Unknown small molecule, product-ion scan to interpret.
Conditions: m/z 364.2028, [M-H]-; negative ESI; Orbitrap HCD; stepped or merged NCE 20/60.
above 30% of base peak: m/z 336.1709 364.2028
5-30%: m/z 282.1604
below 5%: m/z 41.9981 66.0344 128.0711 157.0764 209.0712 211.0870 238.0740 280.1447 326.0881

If [M-H]- is correct, the neutral compound is 364.2028 + 1.0073 = 365.2101 Da.
16 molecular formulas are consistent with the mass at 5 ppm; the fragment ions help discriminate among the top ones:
C12H25F2N9O2 +0.4 ppm, 88%
C22H27N3O2 -0.7 ppm, 95%
C13H29FN7O2P -1.0 ppm, 81%
C14H31N5O4S +1.1 ppm, 81%
C17H28ClN7 +1.7 ppm, 92%
m/z 41.9981 cannot arise from C17H28ClN7, but from C22H27N3O2 it is readily CNO-.
Best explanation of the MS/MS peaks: C22H27N3O2 (-0.7 ppm, RDBE 11).
Annotated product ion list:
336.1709 C20H22N3O2-, loss of ethylene (C2H4)
282.1604 C17H20N3O-, loss of C5H6O
211.0870 C13H11N2O-, loss of C9H15NO
157.0764 C10H9N2-, loss of C12H17NO2
66.0344 C4H4N-, loss of C18H22N2O2
Pieces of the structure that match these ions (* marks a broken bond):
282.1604 *Nc1cc(C(=O)N2CCCCCC2)c2ccc(C)nc2c1
157.0764 *Nc1cc(*)c2ccc(C)nc2c1
Output: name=N-[5-(AZEPANE-1-CARBONYL)-2-METHYLQUINOLIN-7-YL]CYCLOBUTANECARBOXAMIDE; formula=C22H27N3O2; smiles=Cc1ccc2c(C(=O)N3CCCCCC3)cc(NC(=O)C3CCC3)cc2n1
